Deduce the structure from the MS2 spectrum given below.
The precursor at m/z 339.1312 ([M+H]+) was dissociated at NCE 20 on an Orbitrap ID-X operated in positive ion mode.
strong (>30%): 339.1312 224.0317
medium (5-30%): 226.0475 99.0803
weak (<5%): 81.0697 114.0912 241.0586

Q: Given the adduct [M+H]+, what is the neutral mass? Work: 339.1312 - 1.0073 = 338.1239 Da.
Searched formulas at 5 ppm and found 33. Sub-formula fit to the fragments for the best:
C15H14N8O2 -0.1 ppm, 100%
C11H19FN4O7 +0.4 ppm, 100%
C17H17F3N2O2 -0.9 ppm, 100%
C14H18N4O6 +3.8 ppm, 100%
Equally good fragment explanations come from C17H17F3N2O2 and C15H14N8O2. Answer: C17H17F3N2O2, with -0.9 ppm error and RDBE 9.
Product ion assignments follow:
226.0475 C11H7F3NO+, loss of C6H11NO
224.0317 C11H5F3NO+, loss of C6H13NO
99.0803 C6H11O+, loss of C11H7F3N2O
81.0697 C6H9+, loss of C11H9F3N2O2
Give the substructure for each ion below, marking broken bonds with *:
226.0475 *C(=O)c1cnc2ccccc2c1C(F)(F)F
224.0317 *C(=O)c1cnc2ccccc2c1C(F)(F)F
99.0803 *CC1CCCOC1
This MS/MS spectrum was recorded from O=C(NCC1CCCOC1)c1cnc2ccccc2c1C(F)(F)F, which has the formula C17H17F3N2O2.
Why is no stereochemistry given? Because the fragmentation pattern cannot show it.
